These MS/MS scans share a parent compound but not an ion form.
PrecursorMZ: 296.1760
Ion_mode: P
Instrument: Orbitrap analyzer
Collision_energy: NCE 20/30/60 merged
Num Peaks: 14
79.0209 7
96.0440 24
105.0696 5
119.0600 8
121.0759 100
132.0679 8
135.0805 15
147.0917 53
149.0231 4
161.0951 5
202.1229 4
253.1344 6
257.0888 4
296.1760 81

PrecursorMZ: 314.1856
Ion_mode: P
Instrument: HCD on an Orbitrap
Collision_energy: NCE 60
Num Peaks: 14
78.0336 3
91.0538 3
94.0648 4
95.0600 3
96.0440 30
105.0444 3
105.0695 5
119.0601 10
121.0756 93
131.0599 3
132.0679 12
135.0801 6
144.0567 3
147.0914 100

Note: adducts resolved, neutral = 313.1793 from 296.1760 as [M+H-H2O]+; 313.1783 from 314.1856 as [M+H]+.
Q: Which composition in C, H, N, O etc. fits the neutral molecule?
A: C18H23N3O2
Q: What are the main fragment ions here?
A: from the [M+H-H2O]+ precursor, 147.0917 C9H11N2+, 135.0805 C9H11O+, 132.0679 C8H8N2+, 121.0759 C7H9N2+, 119.0600 C7H7N2+
Q: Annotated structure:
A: COc1ccc(C(O)CN2CCN(c3ccccn3)CC2)cc1
Q: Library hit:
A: 1-(4-METHOXYPHENYL)-2-[4-(PYRIDIN-2-YL)PIPERAZIN-1-YL]ETHAN-1-OL
